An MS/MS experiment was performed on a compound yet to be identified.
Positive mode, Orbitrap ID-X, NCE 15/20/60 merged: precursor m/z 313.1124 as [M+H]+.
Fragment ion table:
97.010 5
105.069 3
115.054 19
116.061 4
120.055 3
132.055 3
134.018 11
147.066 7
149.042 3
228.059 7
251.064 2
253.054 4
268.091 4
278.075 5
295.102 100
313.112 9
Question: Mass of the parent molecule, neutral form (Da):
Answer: 312.1045
Question: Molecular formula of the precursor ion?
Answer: C16H17N4OS+
Question: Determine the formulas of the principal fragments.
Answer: 295.102 C16H15N4S+; 278.075 C16H12N3S+; 147.066 C7H7N4+; 134.018 C8H6S+; 97.010 C5H5S+
Question: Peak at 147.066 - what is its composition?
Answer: C7H7N4+
Question: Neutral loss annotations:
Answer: H2O (water) to 295.102
Question: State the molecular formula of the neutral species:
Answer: C16H16N4OS
Question: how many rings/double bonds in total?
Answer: 11
Question: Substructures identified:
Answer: alcohol; pyridine; thiophene; pyrimidine
Question: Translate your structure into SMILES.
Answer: OC(CNc1ncnc2ncccc12)(c1cccs1)C1CC1
